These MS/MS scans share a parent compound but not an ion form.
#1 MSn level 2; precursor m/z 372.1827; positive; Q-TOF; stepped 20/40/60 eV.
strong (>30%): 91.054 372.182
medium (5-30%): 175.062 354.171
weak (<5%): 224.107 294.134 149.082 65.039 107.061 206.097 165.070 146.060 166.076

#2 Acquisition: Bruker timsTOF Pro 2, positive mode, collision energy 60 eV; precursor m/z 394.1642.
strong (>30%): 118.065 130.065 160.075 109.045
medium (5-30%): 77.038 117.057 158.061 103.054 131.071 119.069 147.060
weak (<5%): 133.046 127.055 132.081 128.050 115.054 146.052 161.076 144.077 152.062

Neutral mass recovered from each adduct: 371.1754 from 372.1827 as [M+H]+, 371.1750 from 394.1642 as [M+Na]+.
Top-ranked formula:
C22H21N5O
Top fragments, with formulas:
from the [M+Na]+ precursor, 130.065 C9H8N+, 118.065 C8H8N+, 117.057 C8H7N+, 103.054 C8H7+, 77.038 C6H5+
Structure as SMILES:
c1(C)cc(C)n2nc(C(=O)N(Cc3ccccc3)c3cccc(C)c3)nc2n1
